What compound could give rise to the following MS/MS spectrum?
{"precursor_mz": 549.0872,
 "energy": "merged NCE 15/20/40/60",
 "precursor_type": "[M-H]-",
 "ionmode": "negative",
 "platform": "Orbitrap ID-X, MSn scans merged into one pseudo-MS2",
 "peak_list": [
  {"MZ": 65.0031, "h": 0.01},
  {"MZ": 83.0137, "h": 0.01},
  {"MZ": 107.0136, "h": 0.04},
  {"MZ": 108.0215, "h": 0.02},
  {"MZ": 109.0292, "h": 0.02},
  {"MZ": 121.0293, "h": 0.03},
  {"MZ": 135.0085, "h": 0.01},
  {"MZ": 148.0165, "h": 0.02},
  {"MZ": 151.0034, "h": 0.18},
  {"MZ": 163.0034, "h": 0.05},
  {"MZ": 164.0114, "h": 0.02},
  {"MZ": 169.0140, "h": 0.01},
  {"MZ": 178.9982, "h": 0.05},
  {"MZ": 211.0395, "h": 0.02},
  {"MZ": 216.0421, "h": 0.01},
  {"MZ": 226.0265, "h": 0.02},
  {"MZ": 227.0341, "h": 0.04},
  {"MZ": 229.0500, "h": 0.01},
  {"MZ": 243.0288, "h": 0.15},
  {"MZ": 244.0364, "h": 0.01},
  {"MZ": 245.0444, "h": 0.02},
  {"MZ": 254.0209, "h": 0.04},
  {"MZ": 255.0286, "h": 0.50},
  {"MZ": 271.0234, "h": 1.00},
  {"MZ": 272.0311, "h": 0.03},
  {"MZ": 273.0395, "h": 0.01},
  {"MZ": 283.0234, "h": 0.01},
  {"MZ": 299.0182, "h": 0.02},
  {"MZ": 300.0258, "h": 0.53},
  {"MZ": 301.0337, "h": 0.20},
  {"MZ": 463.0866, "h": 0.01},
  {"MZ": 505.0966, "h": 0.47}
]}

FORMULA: C24H22O15
SMILES: C1(O)C(Oc2c(-c3ccc(O)c(O)c3)oc3cc(O)cc(O)c3c2=O)OC(COC(=O)CC(=O)O)C(O)C1O
NAME: Quercetin 3-O-malonylglucoside
